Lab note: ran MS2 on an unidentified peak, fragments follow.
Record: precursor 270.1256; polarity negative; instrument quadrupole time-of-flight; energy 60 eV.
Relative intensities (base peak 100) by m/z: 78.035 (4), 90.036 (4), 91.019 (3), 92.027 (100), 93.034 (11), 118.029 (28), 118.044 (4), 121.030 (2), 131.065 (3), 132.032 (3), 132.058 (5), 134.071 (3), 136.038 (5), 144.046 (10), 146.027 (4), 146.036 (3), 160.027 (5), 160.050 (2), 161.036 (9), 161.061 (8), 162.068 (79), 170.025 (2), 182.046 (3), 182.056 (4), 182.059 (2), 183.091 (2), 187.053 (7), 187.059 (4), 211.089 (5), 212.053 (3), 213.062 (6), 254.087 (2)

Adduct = [M-H]-
Neutral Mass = 271.1321
Fragments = 182.046 C11H6N2O-; 162.068 C8H8N3O-; 136.038 C7H6NO2-; 118.029 C7H4NO-; 93.034 C6H5O-; 91.019 C6H3O-; 90.036 C6H4N-; 78.035 C5H4N-
Formula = C15H17N3O2
Smiles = COc1cccc(C(=O)Nc2[nH]nc(C3CC3)c2C)c1
